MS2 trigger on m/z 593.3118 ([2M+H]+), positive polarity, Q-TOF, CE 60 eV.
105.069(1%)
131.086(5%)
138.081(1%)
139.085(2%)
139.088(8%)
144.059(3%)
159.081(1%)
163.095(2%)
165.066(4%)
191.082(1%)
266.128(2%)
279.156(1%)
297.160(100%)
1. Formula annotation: C18H20N2O2
2. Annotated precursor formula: C36H41N4O4+
3. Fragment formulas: 297.160 C18H21N2O2+, 165.066 C8H9N2O2+, 139.088 C7H11N2O+, 131.086 C10H11+
4. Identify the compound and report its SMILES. Cc1cc(=O)n(C)cc1NC(=O)C1CC1c1ccccc1C
